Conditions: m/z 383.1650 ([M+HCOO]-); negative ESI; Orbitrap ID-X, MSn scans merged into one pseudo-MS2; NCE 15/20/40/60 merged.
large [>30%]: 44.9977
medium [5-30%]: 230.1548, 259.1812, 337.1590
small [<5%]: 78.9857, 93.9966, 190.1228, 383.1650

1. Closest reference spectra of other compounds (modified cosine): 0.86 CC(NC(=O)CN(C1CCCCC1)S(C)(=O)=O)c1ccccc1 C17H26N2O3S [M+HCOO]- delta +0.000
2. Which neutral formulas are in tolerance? C17H23F5O (-0.3 ppm), C17H26N2O3S (+1.1 ppm), C12H21F3N6O2 (-3.0 ppm); 23 CHNOPSFCl formulas within 5 ppm
3. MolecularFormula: C17H26N2O3S
4. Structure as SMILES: CCC(NC(=O)C1CCCN(S(C)(=O)=O)C1)c1ccc(C)cc1
